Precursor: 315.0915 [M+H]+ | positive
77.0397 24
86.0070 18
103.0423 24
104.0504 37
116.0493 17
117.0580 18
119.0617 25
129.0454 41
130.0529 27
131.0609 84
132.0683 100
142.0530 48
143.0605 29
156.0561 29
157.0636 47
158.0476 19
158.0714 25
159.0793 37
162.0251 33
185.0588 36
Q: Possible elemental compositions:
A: C15H14N4O2S (+1.5 ppm), C12H12F2N4O4 (+5.0 ppm), C16H15N2O3P (+7.0 ppm); 63 CHNOPSFCl formulas within 10 ppm
Q: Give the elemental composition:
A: C15H14N4O2S
Q: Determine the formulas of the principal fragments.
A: 158.0714 C9H8N3+, 156.0561 C9H6N3+, 143.0605 C9H7N2+, 142.0530 C9H6N2+, 77.0397 C6H5+
Q: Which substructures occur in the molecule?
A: amide, thioether, benzene ring, pyrazole
Q: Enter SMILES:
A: CSc1cnn(-c2ccccc2)c1NC(=O)Cc1ccon1
Q: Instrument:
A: Bruker timsTOF Pro 2
Q: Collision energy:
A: 60 eV
Q: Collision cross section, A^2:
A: 169.0
